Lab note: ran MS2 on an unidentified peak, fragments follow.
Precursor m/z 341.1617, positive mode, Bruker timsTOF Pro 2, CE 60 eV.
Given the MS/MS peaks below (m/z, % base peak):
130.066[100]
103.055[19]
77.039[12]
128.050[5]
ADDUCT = [M+H]+
FORMULA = C18H20N4O3
RDBE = 11
GROUPS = amide; methoxy; benzene ring; indole; pyrrolidine
SMILES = C(=O)(Cn1ccc2ccccc21)N1CC(OC)CC1c1nc(C)no1
NAME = 2-(1H-indol-1-yl)-1-[(2R,4S)-4-methoxy-2-(3-methyl-1,2,4-oxadiazol-5-yl)pyrrolidin-1-yl]ethan-1-one
